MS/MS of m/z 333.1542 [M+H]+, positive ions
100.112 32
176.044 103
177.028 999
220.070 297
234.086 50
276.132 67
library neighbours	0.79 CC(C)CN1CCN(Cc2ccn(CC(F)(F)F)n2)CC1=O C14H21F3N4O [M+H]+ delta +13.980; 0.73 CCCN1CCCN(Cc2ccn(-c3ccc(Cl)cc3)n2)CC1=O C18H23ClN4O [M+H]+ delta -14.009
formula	C14H19F3N4O2
fragments	276.132 C12H17F3N3O+, 234.086 C9H11F3N3O+, 220.070 C8H9F3N3O+, 177.028 C6H4F3N2O+, 176.044 C6H5F3N3+
groups	amide; lactam; piperazine; pyrazole; trifluoromethyl
smiles	CC(C)CN1CCN(C(=O)c2cc(C(F)(F)F)n(C)n2)CC1=O
name	4-[1-methyl-5-(trifluoromethyl)-1H-pyrazole-3-carbonyl]-1-(2-methylpropyl)piperazin-2-one
instrument	Bruker timsTOF Pro 2
collision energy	40 eV
ccs	176.2
